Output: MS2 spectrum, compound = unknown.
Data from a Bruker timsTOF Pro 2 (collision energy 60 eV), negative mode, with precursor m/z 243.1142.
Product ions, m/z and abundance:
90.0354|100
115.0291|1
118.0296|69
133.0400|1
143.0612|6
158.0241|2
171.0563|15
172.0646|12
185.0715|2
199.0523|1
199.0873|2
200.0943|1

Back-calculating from [M-H]-, 243.1142 + 1.0073 yields a neutral mass of 244.1215 Da.
Tolerance 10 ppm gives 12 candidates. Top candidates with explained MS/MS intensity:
C14H16N2O2 +1.2 ppm, 100%
C9H17ClN6 +4.7 ppm, 96%
C7H13FN8O +7.5 ppm, 99%
Parsimony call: C14H16N2O2 (+1.2 ppm, RDBE 8) beats C7H13FN8O, which covers the fragments equally but needs more heteroatom kinds.
Explained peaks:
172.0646 C10H8N2O-, loss of C4H7O
171.0563 C10H7N2O-, loss of C4H8O
143.0612 C9H7N2-, loss of C5H8O2
118.0296 C7H4NO-, loss of C7H11NO
Cleaved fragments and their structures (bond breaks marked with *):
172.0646 *c1cccc(-c2nc(*)cc(=O)[nH]2)c1
171.0563 *c1cccc(-c2nc(*)cc(=O)[nH]2)c1
Match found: C14H16N2O2 / CCCc1cc(=O)[nH]c(-c2cccc(OC)c2)n1
